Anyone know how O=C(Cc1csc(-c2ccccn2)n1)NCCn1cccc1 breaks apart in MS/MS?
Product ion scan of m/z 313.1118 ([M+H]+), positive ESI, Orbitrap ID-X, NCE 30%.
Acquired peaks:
# ProductMz	relative abundance
295.1012	100.0
175.0321	39.5
246.0695	29.7
203.0271	28.7
313.1099	9.7
158.0835	9.2
261.1133	7.0
191.0629	4.3
111.0913	3.8
